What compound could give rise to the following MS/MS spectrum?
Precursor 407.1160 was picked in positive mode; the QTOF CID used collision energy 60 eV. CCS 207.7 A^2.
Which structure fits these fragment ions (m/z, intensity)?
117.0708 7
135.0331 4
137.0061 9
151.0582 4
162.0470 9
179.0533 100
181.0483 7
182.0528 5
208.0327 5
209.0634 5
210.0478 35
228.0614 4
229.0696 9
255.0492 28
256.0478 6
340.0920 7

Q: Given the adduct [M+H]+, what is the neutral mass? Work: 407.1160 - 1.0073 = 406.1087 Da.
210 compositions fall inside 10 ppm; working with C19H17F3N4OS (+3.0 ppm; RDBE 12).
Fragments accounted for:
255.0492 C10H6F3N4O+, loss of C9H12S
229.0696 C9H8F3N4+, loss of C10H10OS
209.0634 C9H7F2N4+, loss of C10H11FOS
137.0061 C7H5OS+, loss of C12H13F3N4
Putative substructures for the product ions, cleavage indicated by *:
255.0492 *C(=O)Nc1ccc(-n2cncn2)cc1C(F)(F)F
229.0696 *Nc1ccc(-n2cncn2)cc1C(F)(F)F
Taken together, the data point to CC1CCc2sc(C(=O)Nc3ccc(-n4cncn4)cc3C(F)(F)F)cc2C1 (C19H17F3N4OS).
